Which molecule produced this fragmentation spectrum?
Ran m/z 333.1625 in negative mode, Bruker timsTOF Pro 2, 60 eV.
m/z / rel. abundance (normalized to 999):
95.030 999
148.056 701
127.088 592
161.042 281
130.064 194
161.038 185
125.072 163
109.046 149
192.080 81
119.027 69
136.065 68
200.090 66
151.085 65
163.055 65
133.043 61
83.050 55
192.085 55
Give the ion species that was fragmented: [M-H]-
Elemental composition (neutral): C18H23FN2O3
Give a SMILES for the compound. CC(CC(=O)O)N1CCN(C(=O)C2(c3cccc(F)c3)CC2)CC1
